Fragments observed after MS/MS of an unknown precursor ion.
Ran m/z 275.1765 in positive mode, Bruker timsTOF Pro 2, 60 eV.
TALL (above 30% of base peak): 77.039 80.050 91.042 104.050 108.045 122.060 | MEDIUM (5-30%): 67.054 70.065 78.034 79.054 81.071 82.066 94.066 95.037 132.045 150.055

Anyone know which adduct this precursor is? [M+H]+
Top-ranked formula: C16H22N2O2
functional_groups: amide, pyridine, piperidine
Give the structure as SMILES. O=C(CCc1ccc(=O)[nH]c1)N1CCCC(C2CC2)C1
